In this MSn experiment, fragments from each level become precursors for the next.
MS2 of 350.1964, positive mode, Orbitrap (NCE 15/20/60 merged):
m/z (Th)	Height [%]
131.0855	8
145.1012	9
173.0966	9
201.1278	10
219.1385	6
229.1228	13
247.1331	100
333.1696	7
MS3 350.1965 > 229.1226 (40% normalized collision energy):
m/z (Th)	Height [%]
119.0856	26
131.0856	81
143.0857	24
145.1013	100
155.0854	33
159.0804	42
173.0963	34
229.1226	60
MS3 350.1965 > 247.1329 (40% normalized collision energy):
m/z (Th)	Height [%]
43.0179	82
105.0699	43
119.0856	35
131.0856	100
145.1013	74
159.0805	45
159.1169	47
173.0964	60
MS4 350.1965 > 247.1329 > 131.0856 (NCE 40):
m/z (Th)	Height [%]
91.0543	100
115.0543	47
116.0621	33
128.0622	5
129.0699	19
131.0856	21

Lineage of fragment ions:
C19H28NO5+ -(C4H11NO3)-> C15H17O2+
C19H28NO5+ -(C4H9NO2)-> C15H19O3+ -(C5H8O3)-> C10H11+
ADDUCT	[M+NH4]+
FORMULA	C19H24O5
CLASS	Prenol lipids / Terpene lactones
NP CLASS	Terpenoids > Sesquiterpenoids > Pseudoguaiane sesquiterpenoids
SMILES	C=C(C)C(=O)OC1C2C(CC(C)C3C=CC(=O)C31C)OC(=O)C2C
NAME	Arnicolide D
